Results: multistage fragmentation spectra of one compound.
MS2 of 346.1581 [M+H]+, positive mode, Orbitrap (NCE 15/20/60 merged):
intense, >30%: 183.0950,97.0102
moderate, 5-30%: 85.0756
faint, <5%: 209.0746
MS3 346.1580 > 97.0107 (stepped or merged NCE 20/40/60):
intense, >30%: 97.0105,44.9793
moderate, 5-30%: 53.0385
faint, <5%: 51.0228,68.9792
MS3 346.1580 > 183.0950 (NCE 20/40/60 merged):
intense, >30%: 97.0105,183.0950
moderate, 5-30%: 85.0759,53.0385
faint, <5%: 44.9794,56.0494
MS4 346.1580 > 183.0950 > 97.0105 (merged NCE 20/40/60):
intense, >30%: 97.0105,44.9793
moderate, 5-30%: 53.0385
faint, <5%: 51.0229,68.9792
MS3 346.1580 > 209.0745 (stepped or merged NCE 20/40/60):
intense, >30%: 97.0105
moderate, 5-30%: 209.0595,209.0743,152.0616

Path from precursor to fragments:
C18H24N3O2S+ -(C13H19N3O2)-> C5H5S+
C18H24N3O2S+ -(C9H9NO2)-> C9H15N2S+ -(C4H10N2)-> C5H5S+
C18H24N3O2S+ -(C8H11NO)-> C10H13N2OS+
- Which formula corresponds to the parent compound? C18H23N3O2S
- Putative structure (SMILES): CCOc1ccc(NC(=O)N2CCN(Cc3ccsc3)CC2)cc1
